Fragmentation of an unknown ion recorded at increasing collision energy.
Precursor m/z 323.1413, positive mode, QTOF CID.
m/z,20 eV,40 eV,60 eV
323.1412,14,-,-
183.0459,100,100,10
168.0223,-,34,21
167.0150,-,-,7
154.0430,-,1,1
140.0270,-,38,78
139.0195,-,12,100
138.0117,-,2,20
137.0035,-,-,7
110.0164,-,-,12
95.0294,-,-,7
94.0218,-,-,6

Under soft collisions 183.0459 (C9H8FO3+) leads; under hard collisions 139.0195 (C7H4FO2+) leads.
Q: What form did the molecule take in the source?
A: [M+H]+
Q: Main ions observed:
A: 183.0459 C9H8FO3+, 140.0270 C7H5FO2+, 139.0195 C7H4FO2+, 138.0117 C7H3FO2+, 110.0164 C6H3FO+
Q: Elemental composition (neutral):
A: C16H19FN2O4
Q: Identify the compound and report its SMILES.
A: COc1ccc(F)c(C(=O)N2CCCC3C(=O)NCC32)c1OC
Q: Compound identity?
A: (4aR,7aS)-1-(6-fluoro-2,3-dimethoxybenzoyl)-octahydro-1H-pyrrolo[3,4-b]pyridin-5-one
